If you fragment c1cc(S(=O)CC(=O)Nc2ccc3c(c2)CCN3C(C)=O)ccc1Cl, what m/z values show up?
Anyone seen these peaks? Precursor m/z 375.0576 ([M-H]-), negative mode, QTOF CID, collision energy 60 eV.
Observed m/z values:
+++ > 30 %: 171.0570 [C10H7N2O-] 172.0644 [C10H8N2O-] 215.0817 [C12H11N2O2-] 111.0010 [C6H4Cl-]
++ 5–30 %: 242.0625
+ ≤ 5 %: 166.0066 158.9677 [C6H4ClOS-] 160.0655 206.0877
Ion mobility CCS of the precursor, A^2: 191.2
